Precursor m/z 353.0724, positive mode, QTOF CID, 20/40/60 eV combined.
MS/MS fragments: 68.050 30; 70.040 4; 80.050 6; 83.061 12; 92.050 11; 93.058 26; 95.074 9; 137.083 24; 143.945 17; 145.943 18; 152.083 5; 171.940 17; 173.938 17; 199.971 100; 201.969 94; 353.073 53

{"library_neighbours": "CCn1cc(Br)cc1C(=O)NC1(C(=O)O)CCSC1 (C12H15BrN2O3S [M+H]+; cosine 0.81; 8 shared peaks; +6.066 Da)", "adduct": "[M+H]+", "formula": "C13H17BrN6O", "precursor_ion": "C13H18BrN6O+", "smiles": "CCn1cc(Br)cc1C(=O)NC1CNCC1n1ccnn1"}
